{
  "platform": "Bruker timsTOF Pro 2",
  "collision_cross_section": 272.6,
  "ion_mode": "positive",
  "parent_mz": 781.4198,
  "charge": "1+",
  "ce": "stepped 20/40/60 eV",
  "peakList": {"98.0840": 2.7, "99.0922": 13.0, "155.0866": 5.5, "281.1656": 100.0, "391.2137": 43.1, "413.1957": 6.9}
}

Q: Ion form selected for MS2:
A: [2M+H]+
Q: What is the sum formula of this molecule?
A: C23H26N4O2
Q: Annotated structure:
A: CC(C(=O)N1CCN(C)C(c2nc(C3CC3)no2)C1)c1ccc2ccccc2c1
